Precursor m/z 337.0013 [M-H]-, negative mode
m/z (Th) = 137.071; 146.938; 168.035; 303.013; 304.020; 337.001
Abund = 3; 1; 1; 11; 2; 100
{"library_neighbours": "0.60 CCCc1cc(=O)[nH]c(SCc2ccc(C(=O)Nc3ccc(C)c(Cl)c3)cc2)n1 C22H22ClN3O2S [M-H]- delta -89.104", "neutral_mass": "338.0088", "formula": "C14H15BrN2OS", "groups": "thioether; benzene ring; pyrimidine; aryl bromide", "smiles": "CCc1c(C)[nH]c(SCc2ccc(Br)cc2)nc1=O", "instrument": "Orbitrap ID-X", "collision_energy": "20% (normalized)"}
